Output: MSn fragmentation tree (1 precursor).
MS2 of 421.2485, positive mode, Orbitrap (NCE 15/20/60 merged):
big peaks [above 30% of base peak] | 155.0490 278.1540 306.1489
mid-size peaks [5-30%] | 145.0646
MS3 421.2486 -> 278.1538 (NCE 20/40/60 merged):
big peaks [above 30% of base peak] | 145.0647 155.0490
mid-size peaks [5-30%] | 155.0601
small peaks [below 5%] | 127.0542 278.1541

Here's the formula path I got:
C26H33N2O3+ -(C7H13NO2)-> C19H20NO+
{"adduct": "[M+H]+", "formula": "C26H32N2O3", "smiles": "O=C(C1CC2CCCCC2N1C(=O)c1ccc2ccccc2c1)N1CCCC(O)CC1"}
